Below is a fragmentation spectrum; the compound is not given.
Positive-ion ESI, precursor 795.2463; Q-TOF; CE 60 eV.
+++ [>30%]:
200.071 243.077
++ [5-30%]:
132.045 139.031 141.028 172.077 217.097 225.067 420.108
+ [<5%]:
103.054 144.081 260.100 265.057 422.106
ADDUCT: [2M+H]+
NEUTRAL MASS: 397.1193
FRAGMENTS: 243.077 C13H11N2O3+, 217.097 C12H13N2O2+, 172.077 C11H10NO+, 139.031 C8H8Cl+, 132.045 C8H6NO+
FORMULA: C21H20ClN3O3
GROUPS: amide, urea, benzene ring, furan, aryl chloride
SMILES: C(=O)(NCc1cccc(NC(=O)c2ccco2)c1)NC(C)c1ccc(Cl)cc1
NAME: N-{3-[({[1-(4-chlorophenyl)ethyl]carbamoyl}amino)methyl]phenyl}furan-2-carboxamide
